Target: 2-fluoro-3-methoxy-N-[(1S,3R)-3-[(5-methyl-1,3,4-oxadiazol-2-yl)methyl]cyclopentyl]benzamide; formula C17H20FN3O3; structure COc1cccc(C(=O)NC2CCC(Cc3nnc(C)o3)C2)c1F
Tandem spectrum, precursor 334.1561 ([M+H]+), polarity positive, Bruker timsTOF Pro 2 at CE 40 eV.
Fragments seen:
153.0359=100 C8H6FO2+
125.0410=13 C7H6FO+
165.1034=12
99.0563=8 C4H7N2O+
95.0302=4 C6H4F+
110.0173=4
77.0391=4
67.0550=3 C5H7+
Ion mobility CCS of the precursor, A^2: 176.6
